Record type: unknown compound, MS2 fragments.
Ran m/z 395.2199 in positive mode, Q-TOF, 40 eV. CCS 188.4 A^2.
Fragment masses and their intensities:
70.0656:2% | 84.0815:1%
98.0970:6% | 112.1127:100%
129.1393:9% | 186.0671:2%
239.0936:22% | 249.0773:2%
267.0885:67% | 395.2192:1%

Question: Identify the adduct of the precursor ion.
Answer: [M+H]+
Question: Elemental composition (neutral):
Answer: C21H26N6O2
Question: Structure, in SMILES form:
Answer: CC1CCC(CNC(=O)CCc2nc3c(cnn3-c3ccccc3)c(=O)[nH]2)N1C
